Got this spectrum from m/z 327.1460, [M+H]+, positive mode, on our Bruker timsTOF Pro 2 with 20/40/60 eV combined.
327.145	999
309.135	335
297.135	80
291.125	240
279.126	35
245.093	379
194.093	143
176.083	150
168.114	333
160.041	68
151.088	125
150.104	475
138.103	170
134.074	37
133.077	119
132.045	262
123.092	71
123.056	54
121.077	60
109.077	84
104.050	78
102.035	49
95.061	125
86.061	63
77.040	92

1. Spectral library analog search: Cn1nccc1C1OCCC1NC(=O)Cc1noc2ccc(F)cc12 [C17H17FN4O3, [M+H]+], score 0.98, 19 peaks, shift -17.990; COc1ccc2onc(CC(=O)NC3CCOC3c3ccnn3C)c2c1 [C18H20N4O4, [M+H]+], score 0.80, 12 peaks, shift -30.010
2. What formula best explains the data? C17H18N4O3
3. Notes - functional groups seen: amide, benzene ring, pyrazole
4. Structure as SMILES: Cn1nccc1C1OCCC1NC(=O)Cc1noc2ccccc12
